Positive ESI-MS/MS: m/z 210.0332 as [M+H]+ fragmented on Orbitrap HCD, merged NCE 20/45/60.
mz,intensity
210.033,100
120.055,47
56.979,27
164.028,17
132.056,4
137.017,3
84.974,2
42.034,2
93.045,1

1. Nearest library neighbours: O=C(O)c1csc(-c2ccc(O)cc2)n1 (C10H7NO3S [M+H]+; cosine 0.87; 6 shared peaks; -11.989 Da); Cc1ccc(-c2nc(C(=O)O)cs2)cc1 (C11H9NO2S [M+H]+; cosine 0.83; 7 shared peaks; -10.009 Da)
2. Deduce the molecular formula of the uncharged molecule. C8H7N3O2S
3. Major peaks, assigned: 164.028 C7H6N3S+
4. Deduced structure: Cn1cc(-c2nc(C(=O)O)cs2)cn1
